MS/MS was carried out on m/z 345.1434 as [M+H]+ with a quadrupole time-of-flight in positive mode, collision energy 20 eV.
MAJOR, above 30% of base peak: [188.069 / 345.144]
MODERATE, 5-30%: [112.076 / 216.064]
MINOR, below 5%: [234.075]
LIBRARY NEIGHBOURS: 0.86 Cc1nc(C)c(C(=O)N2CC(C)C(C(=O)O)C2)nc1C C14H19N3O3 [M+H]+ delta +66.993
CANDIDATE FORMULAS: C11H23ClF2N6S (-0.1 ppm), C18H23ClF2O2 (+1.9 ppm), C9H22FN6O5P (-3.5 ppm), C16H19F3N2O3 (+3.9 ppm), C9H25N6O4PS (-10.0 ppm); 71 CHNOPSFCl formulas within 10 ppm
FORMULA: C16H19F3N2O3
FRAGMENTS: 216.064 C10H9F3NO+, 188.069 C9H9F3N+, 112.076 C6H10NO+
SMILES: CC(C)(C(=O)N1CCCC(C(=O)O)C1)c1cccc(C(F)(F)F)n1
